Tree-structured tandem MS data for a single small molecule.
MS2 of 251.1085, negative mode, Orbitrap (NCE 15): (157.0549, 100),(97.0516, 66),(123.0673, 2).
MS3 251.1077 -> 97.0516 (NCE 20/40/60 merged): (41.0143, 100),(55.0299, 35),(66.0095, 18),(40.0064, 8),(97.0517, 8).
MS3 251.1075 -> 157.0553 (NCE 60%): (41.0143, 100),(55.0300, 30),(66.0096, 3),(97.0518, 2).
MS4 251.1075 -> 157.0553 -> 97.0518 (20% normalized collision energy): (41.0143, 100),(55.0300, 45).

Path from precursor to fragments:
C10H15N6S- -(C7H10N2S)-> C3H5N4-
C10H15N6S- -(C5H6N2)-> C5H9N4S- -(C2H4S)-> C3H5N4-
{"adduct": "[M-H]-", "formula": "C10H16N6S", "class": "Organoheterocyclic compounds > Azoles > Imidazoles", "smiles": "CN=C(NC#N)NCCSCc1nc[nH]c1C", "name": "cimetidine"}
